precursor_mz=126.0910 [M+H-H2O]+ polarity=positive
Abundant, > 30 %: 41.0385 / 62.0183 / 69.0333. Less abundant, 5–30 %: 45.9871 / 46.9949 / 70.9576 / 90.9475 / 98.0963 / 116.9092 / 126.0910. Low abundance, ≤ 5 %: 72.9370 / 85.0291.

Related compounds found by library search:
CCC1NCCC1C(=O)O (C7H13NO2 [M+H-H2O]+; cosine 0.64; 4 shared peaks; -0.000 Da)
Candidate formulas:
C7H13NO2 (-2.4 ppm)
Formula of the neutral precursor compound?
C7H13NO2
Molecular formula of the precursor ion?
C7H12NO+
Neutral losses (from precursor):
CO (carbon monoxide) to 98.0963
Chemotaxonomic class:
Organic acids and derivatives > Carboxylic acids and derivatives > Carboxylic acid derivatives
SMILES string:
C=C(C)C(=O)NCC(C)O
Instrument:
Orbitrap ID-X
CE:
30% (normalized)
